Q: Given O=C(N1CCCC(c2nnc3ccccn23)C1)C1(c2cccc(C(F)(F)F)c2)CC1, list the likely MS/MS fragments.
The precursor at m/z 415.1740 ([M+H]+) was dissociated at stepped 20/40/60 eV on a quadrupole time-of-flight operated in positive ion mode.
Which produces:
mass = 115.055 116.062 145.045 147.062 164.044 165.052 167.066 174.103 183.042 185.058 203.130 213.053 395.168 415.175
RA = 3 10 8 2 5 62 3 4 3 84 4 2 11 100
